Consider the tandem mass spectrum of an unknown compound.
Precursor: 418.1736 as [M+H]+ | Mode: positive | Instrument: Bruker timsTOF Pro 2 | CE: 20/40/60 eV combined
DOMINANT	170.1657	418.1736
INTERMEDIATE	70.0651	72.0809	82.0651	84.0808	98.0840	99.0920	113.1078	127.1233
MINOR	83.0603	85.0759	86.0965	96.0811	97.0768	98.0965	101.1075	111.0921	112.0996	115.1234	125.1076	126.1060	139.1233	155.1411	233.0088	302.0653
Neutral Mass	417.1656
Precursor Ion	C17H24ClF3N7+
Fragments	170.1657 C9H20N3+, 127.1233 C7H15N2+
Formula	C17H23ClF3N7
Rdbe	8
Groups	tertiary amine, benzene ring, trifluoromethyl, aryl chloride
Smiles	CN1CCN(C)CCN(Cc2nnnn2-c2ccc(Cl)cc2C(F)(F)F)CC1
Name	1-({1-[4-chloro-2-(trifluoromethyl)phenyl]-1H-1,2,3,4-tetrazol-5-yl}methyl)-4,7-dimethyl-1,4,7-triazonane
